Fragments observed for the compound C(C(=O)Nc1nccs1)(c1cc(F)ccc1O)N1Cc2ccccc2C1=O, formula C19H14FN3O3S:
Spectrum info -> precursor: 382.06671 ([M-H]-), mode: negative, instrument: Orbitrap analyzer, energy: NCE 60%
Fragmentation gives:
# SMALL, below 5%
221.01827, 111.02479, 57.97527, 41.99813, 211.05568, 163.03082
# MEDIUM, 5-30%
65.01405, 71.99088, 97.99400
# LARGE, above 30% of base peak
151.01962, 99.00181, 254.06133
